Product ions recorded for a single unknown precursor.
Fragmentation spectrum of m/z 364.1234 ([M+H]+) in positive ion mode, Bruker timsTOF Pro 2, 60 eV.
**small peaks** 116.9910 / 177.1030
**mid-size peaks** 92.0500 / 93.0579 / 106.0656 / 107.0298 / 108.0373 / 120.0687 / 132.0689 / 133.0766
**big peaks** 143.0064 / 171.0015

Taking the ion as [M+H]+, the neutral mass is 364.1234 - 1.0073 = 363.1161 Da.
formula_candidates=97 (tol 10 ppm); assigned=C18H19ClFN3O2; error=+3.1 ppm; rdbe=10
Key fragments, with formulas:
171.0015 C8H5ClFO+, loss of C10H15N3O
143.0064 C7H5ClF+, loss of C11H15N3O2
120.0687 C7H8N2+, loss of C11H12ClFNO2
108.0373 C7H5F+, loss of C11H15ClN3O2
107.0298 C7H4F+, loss of C11H16ClN3O2
93.0579 C6H7N+, loss of C12H13ClFN2O2
92.0500 C6H6N+, loss of C12H14ClFN2O2
Fragment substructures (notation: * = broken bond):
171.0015 *C(=O)c1ccc(C)c(Cl)c1F
143.0064 *c1ccc(C)c(Cl)c1F
108.0373 *c1ccc(C)c(*)c1F
107.0298 *c1ccc(C)c(*)c1F
Result: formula C18H19ClFN3O2, SMILES Cc1ccc(C(=O)NCc2cccc(N3CCOCC3)n2)c(F)c1Cl
